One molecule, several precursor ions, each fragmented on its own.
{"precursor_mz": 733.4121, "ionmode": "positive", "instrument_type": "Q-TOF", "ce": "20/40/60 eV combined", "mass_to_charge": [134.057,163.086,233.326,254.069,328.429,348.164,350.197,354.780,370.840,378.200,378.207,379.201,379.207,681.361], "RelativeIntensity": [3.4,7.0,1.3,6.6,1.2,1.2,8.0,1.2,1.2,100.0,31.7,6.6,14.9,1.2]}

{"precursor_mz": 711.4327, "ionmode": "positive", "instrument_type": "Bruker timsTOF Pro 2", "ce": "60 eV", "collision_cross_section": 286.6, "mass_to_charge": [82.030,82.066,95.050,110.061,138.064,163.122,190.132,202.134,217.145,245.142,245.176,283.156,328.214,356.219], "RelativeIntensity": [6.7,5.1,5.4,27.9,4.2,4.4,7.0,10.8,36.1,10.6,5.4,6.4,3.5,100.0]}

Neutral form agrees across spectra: 355.2114 from 733.4121 as [2M+Na]+; 355.2127 from 711.4327 as [2M+H]+.
{"formula": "C18H25N7O", "fragments": "from the [2M+H]+ precursor, 356.219 C18H26N7O+; 245.142 C13H17N4O+; 217.145 C12H17N4+; 202.134 C12H16N3+; 110.061 C6H8NO+", "smiles": "CCn1nnc(C)c1C(=O)N1CC(c2nc(C3CC3)n[nH]2)C(C2CC2)C1"}
